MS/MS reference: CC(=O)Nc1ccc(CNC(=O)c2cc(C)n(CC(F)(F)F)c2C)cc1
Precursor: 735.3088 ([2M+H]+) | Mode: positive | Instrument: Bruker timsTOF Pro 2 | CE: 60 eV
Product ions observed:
**DOMINANT [> 30 %]** 106.0654 [C7H8N+], 148.0761 [C9H10NO+], 204.0634 [C9H9F3NO+]
**INTERMEDIATE [5–30 %]** 178.0840 [C8H11F3N+], 221.0897 [C9H12F3N2O+]
**MINOR [≤ 5 %]** 107.0494 [C7H7O+]
Collision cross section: 255.5
